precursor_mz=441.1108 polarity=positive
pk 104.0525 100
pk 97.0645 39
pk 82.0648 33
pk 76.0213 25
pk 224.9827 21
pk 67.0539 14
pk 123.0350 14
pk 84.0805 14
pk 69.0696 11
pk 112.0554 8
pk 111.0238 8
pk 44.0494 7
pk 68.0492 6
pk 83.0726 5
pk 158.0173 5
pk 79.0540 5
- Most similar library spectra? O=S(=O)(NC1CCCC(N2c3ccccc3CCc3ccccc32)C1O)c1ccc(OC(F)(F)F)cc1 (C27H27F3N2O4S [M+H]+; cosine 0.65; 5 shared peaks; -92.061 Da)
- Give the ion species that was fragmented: [M+H]+
- Which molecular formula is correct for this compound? C17H23F3N2O4S2
- Detected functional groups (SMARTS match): tertiary amine, sulfonamide, thioether, benzene ring, trifluoromethyl
- Annotated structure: c1ccc(OC(F)(F)F)c(S(=O)(=O)NCC2(N3CCSCC3)CCOCC2)c1
- Which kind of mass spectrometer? Orbitrap ID-X
- Energy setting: 60% (normalized)
